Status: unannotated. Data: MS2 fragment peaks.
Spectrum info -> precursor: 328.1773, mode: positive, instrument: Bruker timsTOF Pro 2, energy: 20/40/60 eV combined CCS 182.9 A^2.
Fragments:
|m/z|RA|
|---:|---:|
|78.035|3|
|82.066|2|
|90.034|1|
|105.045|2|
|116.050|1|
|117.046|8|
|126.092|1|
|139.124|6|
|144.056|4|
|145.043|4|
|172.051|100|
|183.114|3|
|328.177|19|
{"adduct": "[M+H]+", "neutral_mass": "327.1695", "fragments": "172.051 C9H6N3O+, 144.056 C8H6N3+, 139.124 C8H15N2+, 78.035 C5H4N+", "formula": "C17H21N5O2", "smiles": "n1cccc(-n2cc(C(=O)N3CCC(CC(=O)NC)CC3)cn2)c1"}
